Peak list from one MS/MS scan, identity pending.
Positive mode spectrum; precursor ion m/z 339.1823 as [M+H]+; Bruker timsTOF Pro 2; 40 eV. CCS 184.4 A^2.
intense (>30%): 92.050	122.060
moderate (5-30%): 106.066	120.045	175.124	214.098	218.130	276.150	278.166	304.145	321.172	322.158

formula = C19H22N4O2
groups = amide, aniline nitrogen, benzene ring, pyridine, piperidine
name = N-[5-carbamoyl-2-(piperidin-1-yl)phenyl]-6-methylpyridine-2-carboxamide
smiles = Cc1cccc(C(=O)Nc2cc(C(N)=O)ccc2N2CCCCC2)n1
